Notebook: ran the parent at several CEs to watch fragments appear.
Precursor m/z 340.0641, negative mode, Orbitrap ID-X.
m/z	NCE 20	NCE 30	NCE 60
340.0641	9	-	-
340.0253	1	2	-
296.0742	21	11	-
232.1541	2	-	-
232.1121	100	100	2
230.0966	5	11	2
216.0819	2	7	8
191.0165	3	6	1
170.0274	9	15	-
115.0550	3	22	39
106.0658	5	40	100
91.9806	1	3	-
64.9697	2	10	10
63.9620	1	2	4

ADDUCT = [M-H]-
FRAGMENTS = 296.0742 C17H14NO2S-; 170.0274 C7H8NO2S-; 106.0658 C7H8N-; 64.9697 HO2S-
FORMULA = C18H15NO4S
SMILES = CN(c1ccccc1C(=O)O)S(=O)(=O)c1cccc2ccccc12
